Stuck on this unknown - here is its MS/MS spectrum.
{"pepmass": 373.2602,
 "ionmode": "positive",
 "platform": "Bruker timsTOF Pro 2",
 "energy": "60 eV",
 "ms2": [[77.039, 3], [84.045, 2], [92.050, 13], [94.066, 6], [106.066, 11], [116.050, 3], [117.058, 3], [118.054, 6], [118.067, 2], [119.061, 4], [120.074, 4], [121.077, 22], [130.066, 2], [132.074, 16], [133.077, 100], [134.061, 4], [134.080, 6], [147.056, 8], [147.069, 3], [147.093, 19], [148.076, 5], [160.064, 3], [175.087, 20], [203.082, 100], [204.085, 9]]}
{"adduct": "[M+H]+", "neutral_mass": "372.2525", "precursor_ion": "C21H33N4O2+", "fragments": "203.082 C11H11N2O2+; 133.077 C8H9N2+; 121.077 C7H9N2+", "formula": "C21H32N4O2", "rdbe": "8", "groups": "amide, lactam, tertiary amine, aniline nitrogen, benzene ring, piperazine", "smiles": "CN1CCC(=O)Nc2cc(C(=O)N3CCN(CCC(C)(C)C)CC3)ccc21"}
